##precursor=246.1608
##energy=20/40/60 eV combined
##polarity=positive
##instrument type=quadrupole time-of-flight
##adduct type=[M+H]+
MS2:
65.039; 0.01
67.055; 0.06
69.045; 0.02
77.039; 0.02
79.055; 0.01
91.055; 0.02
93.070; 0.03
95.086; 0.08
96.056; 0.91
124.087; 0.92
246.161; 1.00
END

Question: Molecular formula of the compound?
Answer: C14H19N3O
Question: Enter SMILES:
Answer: O=C(C1CC2(CCC2)C1)N1CCCn2nccc21
